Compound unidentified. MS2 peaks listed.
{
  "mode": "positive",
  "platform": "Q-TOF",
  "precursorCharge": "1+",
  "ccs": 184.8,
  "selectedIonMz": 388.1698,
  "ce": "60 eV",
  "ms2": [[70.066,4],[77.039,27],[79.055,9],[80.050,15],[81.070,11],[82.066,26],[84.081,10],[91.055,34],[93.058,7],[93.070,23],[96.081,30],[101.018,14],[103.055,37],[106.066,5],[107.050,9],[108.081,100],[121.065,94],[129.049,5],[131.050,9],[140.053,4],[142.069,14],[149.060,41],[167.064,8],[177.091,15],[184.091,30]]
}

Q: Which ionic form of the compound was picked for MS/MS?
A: [M+H]+
Q: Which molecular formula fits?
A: C20H25N3O3S
Q: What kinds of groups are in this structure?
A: amide; secondary amine; benzene ring; piperidine; thiazole
Q: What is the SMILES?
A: CCOc1ccc2c(c1)CC(C(=O)Nc1ncc(C3CCNCC3)s1)CO2
